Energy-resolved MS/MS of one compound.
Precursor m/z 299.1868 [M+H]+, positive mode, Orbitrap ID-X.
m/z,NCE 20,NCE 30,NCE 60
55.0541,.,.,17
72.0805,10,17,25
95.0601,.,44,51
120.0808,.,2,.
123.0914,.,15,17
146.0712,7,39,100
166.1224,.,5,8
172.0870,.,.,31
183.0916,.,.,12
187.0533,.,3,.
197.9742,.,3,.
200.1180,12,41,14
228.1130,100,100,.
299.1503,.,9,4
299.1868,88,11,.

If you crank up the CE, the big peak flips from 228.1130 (C13H14N3O+) to 146.0712 (C8H8N3+).
{"formula": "C17H22N4O", "smiles": "N#Cc1ccc(C)nc1N1CCC(C(=O)N2CCCC2)CC1"}
